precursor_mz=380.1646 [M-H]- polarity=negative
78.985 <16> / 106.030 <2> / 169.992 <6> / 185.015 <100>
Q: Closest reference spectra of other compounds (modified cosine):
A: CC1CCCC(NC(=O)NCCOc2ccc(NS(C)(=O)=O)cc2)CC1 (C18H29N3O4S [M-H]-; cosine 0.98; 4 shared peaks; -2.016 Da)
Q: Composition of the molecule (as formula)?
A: C18H27N3O4S
Q: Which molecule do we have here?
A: N-[2-(4-methanesulfonamidophenoxy)ethyl]-7-azaspiro[3.5]nonane-7-carboxamide
Q: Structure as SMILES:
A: CS(=O)(=O)Nc1ccc(OCCNC(=O)N2CCC3(CCC3)CC2)cc1
Q: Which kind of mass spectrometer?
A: Bruker timsTOF Pro 2
Q: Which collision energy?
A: 40 eV
Q: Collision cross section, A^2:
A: 186.8
